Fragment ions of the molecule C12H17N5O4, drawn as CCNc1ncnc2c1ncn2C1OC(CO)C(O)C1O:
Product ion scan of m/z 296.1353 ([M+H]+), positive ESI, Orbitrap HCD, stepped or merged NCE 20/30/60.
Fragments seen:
1) [164.0932] 999
2) [136.0618] 297
3) [296.1356] 105
